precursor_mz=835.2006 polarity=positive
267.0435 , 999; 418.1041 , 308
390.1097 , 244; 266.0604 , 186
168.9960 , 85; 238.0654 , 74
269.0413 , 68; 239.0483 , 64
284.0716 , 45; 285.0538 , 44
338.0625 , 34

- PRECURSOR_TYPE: [2M+H]+
- Deduce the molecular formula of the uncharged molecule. C17H18F3N3O4S
- SMILES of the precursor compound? N1(S(=O)(=O)c2cccc(C(=O)NC(CC#C)CC(F)(F)F)c2)CCNC(=O)C1
- MS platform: Bruker timsTOF Pro 2
- Energy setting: 60 eV
- CCS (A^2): 276.8
